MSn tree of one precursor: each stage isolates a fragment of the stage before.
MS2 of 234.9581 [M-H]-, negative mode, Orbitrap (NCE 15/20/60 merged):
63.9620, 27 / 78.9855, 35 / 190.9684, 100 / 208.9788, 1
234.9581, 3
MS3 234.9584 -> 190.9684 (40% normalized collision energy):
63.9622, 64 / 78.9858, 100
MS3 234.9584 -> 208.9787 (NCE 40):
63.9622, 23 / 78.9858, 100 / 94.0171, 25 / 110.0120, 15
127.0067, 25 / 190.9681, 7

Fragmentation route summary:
C6H4ClN2O4S- -(CO2)-> C5H4ClN2O2S-
{"formula": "C6H5ClN2O4S", "class": "Pyrimidines and pyrimidine derivatives", "smiles": "CS(=O)(=O)c1ncc(Cl)c(C(=O)O)n1"}
